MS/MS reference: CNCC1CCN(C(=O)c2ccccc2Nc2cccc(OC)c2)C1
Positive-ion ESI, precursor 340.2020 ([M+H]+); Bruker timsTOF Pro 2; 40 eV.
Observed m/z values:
[226.0867,100.0%] = C14H12NO2+;[211.0630,15.2%] = C13H9NO2+;[183.0684,39.4%] = C12H9NO+;[115.1234,4.0%] = C6H15N2+
CCS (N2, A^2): 174.1
